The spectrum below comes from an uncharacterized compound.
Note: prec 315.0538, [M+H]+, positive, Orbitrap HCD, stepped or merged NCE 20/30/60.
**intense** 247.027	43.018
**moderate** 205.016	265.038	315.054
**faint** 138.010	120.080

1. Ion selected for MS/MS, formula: C16H12ClN2O3+
2. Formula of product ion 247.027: C12H8ClN2O2+
3. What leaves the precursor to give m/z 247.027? C4H4O
4. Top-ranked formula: C16H11ClN2O3
5. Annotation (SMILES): CC(=O)c1nn(-c2ccc(Cl)cc2)cc1C(=O)c1ccco1
